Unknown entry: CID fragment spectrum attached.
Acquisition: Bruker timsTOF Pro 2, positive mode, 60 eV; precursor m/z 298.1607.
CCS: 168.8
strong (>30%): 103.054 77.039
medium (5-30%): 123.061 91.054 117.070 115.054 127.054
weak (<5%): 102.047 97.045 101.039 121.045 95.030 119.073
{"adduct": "[M+H-NH3]+", "formula": "C19H23FN2O", "smiles": "CC(c1ccccc1F)N(C)C(=O)CCC(N)c1ccccc1", "name": "4-amino-N-[1-(2-fluorophenyl)ethyl]-N-methyl-4-phenylbutanamide"}
